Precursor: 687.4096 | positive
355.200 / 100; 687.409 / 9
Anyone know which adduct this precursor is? [2M+Na]+
Monoisotopic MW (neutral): 332.2100
Deduce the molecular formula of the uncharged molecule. C19H28N2O3
Annotate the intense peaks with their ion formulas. 355.200 C19H28N2NaO3+
Instrument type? Bruker timsTOF Pro 2
CE: 20 eV
CCS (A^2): 251.7
